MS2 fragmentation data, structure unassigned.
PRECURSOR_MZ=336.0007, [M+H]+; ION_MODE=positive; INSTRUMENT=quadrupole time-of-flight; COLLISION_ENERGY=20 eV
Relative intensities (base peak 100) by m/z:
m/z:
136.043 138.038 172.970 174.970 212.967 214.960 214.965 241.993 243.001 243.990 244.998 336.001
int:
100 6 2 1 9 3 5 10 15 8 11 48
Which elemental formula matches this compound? C10H14BrN3O3S. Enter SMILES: C(C)S(=O)(=O)N(C)CC(=O)Nc1ccc(Br)cn1.
